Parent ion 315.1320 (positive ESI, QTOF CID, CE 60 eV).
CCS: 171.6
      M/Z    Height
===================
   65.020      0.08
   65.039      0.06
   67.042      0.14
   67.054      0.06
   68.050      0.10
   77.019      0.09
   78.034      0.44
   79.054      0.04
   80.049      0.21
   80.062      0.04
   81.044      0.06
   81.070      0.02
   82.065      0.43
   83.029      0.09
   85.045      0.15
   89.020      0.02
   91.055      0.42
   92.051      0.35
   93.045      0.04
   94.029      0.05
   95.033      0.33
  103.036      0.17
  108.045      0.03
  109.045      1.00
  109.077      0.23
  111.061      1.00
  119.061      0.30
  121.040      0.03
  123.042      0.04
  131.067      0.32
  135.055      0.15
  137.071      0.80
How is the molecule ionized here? [M+H]+. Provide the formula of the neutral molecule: C15H17F3N2O2. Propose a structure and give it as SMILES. O=C(C1CCCC(C(F)(F)F)C1)N1CCOc2ncccc21.
